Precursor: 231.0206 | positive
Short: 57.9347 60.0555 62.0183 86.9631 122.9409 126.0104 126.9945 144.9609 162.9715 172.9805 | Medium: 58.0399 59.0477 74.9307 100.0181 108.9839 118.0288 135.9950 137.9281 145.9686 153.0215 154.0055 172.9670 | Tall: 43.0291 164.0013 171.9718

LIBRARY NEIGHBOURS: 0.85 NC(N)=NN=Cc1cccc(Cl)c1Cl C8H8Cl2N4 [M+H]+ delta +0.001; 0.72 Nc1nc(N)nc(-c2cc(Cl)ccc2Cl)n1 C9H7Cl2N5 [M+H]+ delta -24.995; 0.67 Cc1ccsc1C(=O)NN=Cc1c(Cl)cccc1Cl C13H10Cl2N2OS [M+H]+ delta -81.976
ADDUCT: [M+H]+
FORMULA: C8H8Cl2N4
CLASS: Halobenzenes
SMILES: NC(N)=NN=Cc1c(Cl)cccc1Cl
NAME: guanabenz
INSTRUMENT: Orbitrap ID-X
COLLISION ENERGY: NCE 60
